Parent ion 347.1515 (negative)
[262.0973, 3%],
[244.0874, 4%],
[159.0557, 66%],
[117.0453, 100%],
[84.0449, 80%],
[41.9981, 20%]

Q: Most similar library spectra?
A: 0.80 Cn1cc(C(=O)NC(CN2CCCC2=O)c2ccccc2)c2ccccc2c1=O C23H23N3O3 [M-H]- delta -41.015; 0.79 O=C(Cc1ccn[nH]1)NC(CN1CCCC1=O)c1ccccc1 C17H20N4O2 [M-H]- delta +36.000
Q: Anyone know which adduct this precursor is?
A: [M-H]-
Q: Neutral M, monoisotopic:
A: 348.1586
Q: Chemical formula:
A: C20H20N4O2
Q: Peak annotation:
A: 244.0874 C16H10N3-; 159.0557 C9H7N2O-; 117.0453 C7H5N2-; 84.0449 C4H6NO-; 41.9981 CNO-
Q: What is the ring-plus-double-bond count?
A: 13
Q: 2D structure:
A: O=C(NC(CN1CCCC1=O)c1ccccc1)c1cccc2cn[nH]c12
Q: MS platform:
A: Orbitrap ID-X
Q: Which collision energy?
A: NCE 60%
